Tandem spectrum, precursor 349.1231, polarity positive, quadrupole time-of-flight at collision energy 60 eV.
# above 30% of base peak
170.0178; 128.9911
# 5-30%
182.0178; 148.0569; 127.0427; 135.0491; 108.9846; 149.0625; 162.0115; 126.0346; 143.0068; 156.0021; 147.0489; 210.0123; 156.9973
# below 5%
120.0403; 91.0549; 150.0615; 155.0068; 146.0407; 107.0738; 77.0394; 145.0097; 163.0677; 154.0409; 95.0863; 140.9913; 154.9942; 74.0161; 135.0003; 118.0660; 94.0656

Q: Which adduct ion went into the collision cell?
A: [M+H]+
Q: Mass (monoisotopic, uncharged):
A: 348.1153
Q: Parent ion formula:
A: C17H19ClFN4O+
Q: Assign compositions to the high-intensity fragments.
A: 128.9911 C6H3ClF+
Q: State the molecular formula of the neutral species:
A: C17H18ClFN4O
Q: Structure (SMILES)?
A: Cc1c(C(=O)NCC2(C3CC3)CC2)nnn1-c1ccc(Cl)cc1F
Q: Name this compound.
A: N-({[1,1'-bi(cyclopropane)]-1-yl}methyl)-1-(4-chloro-2-fluorophenyl)-5-methyl-1H-1,2,3-triazole-4-carboxamide
